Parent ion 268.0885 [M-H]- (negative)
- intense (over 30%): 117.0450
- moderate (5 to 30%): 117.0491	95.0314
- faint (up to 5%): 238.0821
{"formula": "C15H12FN3O", "precursor_ion": "C15H11FN3O-", "fragments": "117.0450 C7H5N2-, 95.0314 C6H4F-", "rdbe": "11", "smiles": "CN(C(=O)c1cccc2cn[nH]c12)c1ccc(F)cc1", "instrument": "Bruker timsTOF Pro 2", "collision_energy": "stepped 20/40/60 eV", "ccs": "159.1"}
